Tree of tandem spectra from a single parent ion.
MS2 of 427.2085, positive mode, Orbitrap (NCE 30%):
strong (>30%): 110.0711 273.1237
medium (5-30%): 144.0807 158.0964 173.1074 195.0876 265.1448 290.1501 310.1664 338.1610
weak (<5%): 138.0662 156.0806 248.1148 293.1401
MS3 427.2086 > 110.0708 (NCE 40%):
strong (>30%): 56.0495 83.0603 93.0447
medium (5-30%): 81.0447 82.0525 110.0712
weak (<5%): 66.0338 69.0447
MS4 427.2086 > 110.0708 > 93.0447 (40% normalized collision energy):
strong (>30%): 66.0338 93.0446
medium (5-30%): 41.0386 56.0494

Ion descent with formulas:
C21H27N6O4+ -(C16H19N3O4)-> C5H8N3+ -(H3N)-> C5H5N2+
Which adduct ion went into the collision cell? [M+H]+. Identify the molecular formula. C21H26N6O4. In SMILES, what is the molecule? c1cccc2c(CC(NC(=O)C(N)Cc3cnc[nH]3)C(=O)NC(C)C(=O)O)c(C)[nH]c12. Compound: His-[D-2-ME-Trp]-Ala.
